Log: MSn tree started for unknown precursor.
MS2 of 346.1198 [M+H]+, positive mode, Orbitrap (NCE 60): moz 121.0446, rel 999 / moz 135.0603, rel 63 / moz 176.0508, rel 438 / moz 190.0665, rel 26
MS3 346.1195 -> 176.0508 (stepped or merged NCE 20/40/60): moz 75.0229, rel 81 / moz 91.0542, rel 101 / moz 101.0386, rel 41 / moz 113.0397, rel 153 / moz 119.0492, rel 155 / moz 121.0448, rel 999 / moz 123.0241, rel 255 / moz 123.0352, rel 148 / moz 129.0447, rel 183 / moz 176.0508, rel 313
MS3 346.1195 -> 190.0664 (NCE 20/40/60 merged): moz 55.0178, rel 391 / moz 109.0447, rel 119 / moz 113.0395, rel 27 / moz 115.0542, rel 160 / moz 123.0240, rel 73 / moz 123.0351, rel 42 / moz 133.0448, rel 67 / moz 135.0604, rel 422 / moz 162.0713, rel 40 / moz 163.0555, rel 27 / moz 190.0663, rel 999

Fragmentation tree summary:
C17H17FN3O4+ -(C7H10N2O3)-> C10H7FNO+
C17H17FN3O4+ -(C6H8N2O3)-> C11H9FNO+
FORMULA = C17H16FN3O4
SMILES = O=C1CCC(NC(=O)CCc2ncc(-c3ccc(F)cc3)o2)C(=O)N1
